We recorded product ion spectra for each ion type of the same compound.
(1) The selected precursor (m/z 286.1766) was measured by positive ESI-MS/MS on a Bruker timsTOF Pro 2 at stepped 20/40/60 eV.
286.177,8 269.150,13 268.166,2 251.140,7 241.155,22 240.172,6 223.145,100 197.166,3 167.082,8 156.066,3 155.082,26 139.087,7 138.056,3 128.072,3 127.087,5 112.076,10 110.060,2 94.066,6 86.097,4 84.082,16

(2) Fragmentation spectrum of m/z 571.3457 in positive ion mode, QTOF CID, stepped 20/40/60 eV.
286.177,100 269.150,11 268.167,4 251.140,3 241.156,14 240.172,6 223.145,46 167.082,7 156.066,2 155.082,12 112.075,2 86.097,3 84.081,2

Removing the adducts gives 285.1693 from 286.1766 as [M+H]+, 285.1692 from 571.3457 as [2M+H]+.
FORMULA: C13H23N3O4
FRAGMENTS: from the [M+H]+ precursor, 269.150 C13H21N2O4+; 241.155 C12H21N2O3+; 223.145 C12H19N2O2+; 155.082 C7H11N2O2+; 84.082 C5H10N+
SMILES: CC(C)CC(NC(=O)C1CCCN(C(N)=O)C1)C(=O)O
